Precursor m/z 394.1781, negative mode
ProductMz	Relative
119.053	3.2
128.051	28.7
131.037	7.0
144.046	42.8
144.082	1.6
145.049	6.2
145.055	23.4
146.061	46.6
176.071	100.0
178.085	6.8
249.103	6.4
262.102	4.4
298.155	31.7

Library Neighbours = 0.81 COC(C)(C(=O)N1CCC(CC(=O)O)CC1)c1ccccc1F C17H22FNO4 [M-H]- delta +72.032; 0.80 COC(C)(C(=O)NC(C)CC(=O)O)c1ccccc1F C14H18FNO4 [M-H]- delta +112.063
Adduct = [M+HCOO]-
Formula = C18H24FN3O3
Groups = amide, alcohol, methoxy, benzene ring, pyrazole, aryl fluoride
Smiles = COC(C)(C(=O)NCC(CO)Cc1cnn(C)c1)c1ccccc1F
Instrument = Bruker timsTOF Pro 2
Collision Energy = 40 eV
Ccs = 192.6
